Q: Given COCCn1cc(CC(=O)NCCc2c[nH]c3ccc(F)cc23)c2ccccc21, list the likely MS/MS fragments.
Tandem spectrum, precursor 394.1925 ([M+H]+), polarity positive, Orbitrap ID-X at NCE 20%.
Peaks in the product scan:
**LOW** 216.1021 [C13H14NO2+]
**MID** 394.1935 [C23H25FN3O2+] 233.1286 [C13H17N2O2+] 179.0982 [C10H12FN2+]
**HIGH** 188.1072 [C12H14NO+] 162.0715 [C10H9FN+]
